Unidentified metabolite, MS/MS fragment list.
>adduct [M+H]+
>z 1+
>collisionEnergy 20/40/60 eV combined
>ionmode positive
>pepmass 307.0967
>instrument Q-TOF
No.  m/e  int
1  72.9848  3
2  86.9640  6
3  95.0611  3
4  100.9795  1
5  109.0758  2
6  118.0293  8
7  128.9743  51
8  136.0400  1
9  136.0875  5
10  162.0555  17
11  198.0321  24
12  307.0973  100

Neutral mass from [M+H]+: 307.0967 - 1.0073 = 306.0894 Da.
Mass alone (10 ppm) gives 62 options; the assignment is C14H15ClN4O2, error +3.5 ppm, RDBE 9.
Product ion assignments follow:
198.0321 C9H9ClNO2+, loss of C5H7N3
162.0555 C9H8NO2+, loss of C5H8ClN3
136.0875 C7H10N3+, loss of C7H6ClNO2
128.9743 C5H2ClO2+, loss of C9H14N4
118.0293 C7H4NO+, loss of C7H12ClN3O
72.9848 C3H2Cl+, loss of C11H14N4O2
Portions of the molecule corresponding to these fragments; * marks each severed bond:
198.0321 *CCN(CC*)C(=O)c1ccoc1Cl
128.9743 *C(=O)c1ccoc1Cl
We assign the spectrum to 4-[4-(2-chlorofuran-3-carbonyl)piperazin-1-yl]-2-methylpyrimidine, formula C14H15ClN4O2, SMILES c1(Cl)occc1C(=O)N1CCN(c2ccnc(C)n2)CC1.
